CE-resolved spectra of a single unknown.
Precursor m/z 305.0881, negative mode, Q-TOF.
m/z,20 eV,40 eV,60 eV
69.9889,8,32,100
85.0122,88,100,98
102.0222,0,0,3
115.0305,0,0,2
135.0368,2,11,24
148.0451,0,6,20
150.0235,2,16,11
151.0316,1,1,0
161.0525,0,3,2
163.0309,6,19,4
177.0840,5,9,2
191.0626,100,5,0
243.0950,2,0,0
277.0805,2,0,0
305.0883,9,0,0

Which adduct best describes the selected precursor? [M-H]-. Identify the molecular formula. C14H15FN4OS. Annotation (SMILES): CCc1nnsc1C(=O)Nc1ccc(F)cc1NC1CC1.
